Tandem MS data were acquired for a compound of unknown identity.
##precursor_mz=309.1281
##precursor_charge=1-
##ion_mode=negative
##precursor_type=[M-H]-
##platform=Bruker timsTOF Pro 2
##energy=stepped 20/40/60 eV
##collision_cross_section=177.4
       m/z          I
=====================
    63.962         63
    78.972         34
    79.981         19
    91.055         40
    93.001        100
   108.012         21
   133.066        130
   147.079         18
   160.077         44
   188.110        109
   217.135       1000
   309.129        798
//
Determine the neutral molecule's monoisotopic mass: 310.1351
Any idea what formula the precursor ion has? C15H21N2O3S-
For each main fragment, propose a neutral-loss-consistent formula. 217.135 C13H17N2O-, 188.110 C12H14NO-, 160.077 C10H10NO-, 133.066 C9H9O-, 93.001 C2H5O2S-, 91.055 C7H7-, 78.972 HNO2S-, 63.962 O2S-
Can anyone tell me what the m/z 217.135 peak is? C13H17N2O-
How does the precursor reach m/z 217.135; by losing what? C2H4O2S
What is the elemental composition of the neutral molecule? C15H22N2O3S
What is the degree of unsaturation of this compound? 6
Does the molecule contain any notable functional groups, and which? amide; sulfonamide; benzene ring; piperidine
Name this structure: N-[1-(ethanesulfonyl)piperidin-4-yl]-3-methylbenzamide
Assigned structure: CCS(=O)(=O)N1CCC(NC(=O)c2cccc(C)c2)CC1
